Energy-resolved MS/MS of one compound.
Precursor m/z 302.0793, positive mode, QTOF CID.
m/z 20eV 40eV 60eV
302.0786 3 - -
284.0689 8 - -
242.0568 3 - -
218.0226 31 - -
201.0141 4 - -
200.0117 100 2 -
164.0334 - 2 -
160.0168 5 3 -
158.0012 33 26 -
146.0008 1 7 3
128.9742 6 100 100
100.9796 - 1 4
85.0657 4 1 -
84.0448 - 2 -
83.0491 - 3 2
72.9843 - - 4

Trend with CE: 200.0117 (C8H7ClNO3+) dominant early, 128.9742 (C5H2ClO2+) dominant late.
Adduct: [M+H]+
Fragments: 218.0226 C8H9ClNO4+; 200.0117 C8H7ClNO3+; 158.0012 C6H5ClNO2+; 128.9742 C5H2ClO2+
Formula: C13H16ClNO5
Smiles: O=C(O)CCN(C(=O)c1ccc(Cl)o1)C1CCOCC1
